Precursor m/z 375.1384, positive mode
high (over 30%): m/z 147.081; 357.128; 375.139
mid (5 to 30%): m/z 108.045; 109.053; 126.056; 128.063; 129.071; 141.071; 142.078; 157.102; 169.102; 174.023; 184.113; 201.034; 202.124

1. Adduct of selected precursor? [M+H]+
2. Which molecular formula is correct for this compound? C19H22N2O4S
3. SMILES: COc1cncc(S(=O)(=O)N2CCC3(CC2)OCCc2ccccc23)c1
4. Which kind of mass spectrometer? Bruker timsTOF Pro 2
5. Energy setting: stepped 20/40/60 eV
6. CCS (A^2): 193.9
